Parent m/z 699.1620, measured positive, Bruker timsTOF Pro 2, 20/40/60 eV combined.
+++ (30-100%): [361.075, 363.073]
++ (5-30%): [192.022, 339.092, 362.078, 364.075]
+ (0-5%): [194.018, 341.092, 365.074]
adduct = [2M+Na]+
formula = C16H19ClN2O2S
name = 3-chloro-N,1-dimethyl-N-(1-oxo-1lambda4-thian-4-yl)-1H-indole-2-carboxamide
smiles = CN(C(=O)c1c(Cl)c2ccccc2n1C)C1CCS(=O)CC1
